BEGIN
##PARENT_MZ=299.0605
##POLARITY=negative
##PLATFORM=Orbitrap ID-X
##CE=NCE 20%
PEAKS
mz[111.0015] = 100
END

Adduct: [M-H]-
Formula: C14H12N4O2S
Smiles: O=c1[nH]c2ccccc2c(=O)n1CCSc1ncccn1
